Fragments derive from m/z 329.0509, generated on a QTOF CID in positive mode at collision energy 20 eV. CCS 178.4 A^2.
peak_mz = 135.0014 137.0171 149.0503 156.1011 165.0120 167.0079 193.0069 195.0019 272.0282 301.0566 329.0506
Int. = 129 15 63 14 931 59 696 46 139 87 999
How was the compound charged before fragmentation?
[M+H]+
Q: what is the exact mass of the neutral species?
328.0430
Which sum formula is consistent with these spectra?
C15H9FN4O2S
Product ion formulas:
301.0566 C14H10FN4OS+; 165.0120 C7H5N2OS+; 135.0014 C6H3N2S+
Structure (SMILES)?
O=c1c2ccsc2ncn1Cc1nc(-c2ccc(F)cc2)no1
